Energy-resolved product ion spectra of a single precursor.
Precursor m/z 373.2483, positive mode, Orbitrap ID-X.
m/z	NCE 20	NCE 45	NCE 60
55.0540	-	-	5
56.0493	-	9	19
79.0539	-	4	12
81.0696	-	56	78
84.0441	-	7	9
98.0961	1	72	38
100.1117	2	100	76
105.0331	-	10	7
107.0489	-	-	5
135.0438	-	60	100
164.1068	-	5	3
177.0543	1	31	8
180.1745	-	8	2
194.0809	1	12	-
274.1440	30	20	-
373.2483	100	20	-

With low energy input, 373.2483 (C22H33N2O3+) is the prominent product ion; with high energy input, 135.0438 (C8H7O2+) is.
{"adduct": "[M+H]+", "fragments": "274.1440 C16H20NO3+; 194.0809 C10H12NO3+; 177.0543 C10H9O3+; 135.0438 C8H7O2+; 105.0331 C7H5O+; 100.1117 C6H14N+; 98.0961 C6H12N+; 81.0696 C6H9+", "formula": "C22H32N2O3", "smiles": "CC1CCN(C2CCC(NC(=O)CC3COc4ccccc4O3)CC2)CC1"}
